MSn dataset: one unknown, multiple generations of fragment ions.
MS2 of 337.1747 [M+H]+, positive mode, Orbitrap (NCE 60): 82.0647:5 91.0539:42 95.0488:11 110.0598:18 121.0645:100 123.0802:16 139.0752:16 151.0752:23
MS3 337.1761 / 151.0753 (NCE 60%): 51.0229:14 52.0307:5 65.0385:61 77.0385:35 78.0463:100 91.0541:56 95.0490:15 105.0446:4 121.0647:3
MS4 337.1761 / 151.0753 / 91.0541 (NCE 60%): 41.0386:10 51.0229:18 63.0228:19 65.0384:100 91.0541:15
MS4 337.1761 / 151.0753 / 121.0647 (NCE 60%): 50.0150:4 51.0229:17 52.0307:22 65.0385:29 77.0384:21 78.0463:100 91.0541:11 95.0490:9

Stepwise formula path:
C17H25N2O5+, minus C8H14N2O3 gives C9H11O2+, minus C2H4O2 gives C7H7+
C17H25N2O5+, minus C8H14N2O3 gives C9H11O2+, minus CH2O gives C8H9O+
Candidate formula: C17H24N2O5. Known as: N-(2,5-DIMETHOXYBENZYL)-1-(2-METHOXYETHYL)-5-OXO-3-PYRROLIDINECARBOXAMIDE. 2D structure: COCCN1CC(C(=O)NCc2cc(OC)ccc2OC)CC1=O.
